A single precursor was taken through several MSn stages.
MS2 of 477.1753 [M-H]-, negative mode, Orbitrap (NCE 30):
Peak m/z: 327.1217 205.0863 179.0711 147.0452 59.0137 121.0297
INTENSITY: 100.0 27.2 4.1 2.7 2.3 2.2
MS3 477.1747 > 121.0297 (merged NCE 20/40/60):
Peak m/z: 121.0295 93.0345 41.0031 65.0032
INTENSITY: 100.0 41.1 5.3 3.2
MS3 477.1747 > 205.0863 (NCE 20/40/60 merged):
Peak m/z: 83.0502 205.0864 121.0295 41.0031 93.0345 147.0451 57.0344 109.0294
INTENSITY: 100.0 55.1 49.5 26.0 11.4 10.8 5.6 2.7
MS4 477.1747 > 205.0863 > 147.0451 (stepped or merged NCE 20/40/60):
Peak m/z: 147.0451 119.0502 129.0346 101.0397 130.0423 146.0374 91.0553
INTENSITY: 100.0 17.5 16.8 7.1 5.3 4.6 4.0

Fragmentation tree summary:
C24H29O10- -(C17H24O8)-> C7H5O2-
C24H29O10- -(C12H16O7)-> C12H13O3- -(C3H6O)-> C9H7O2-
1. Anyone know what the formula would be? C24H30O10
2. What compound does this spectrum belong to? Oregonin
3. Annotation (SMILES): Oc1cc(CCC(=O)CC(CCc2ccc(O)c(O)c2)OC2OCC(O)C(O)C2O)ccc1O
4. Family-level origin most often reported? Betulaceae
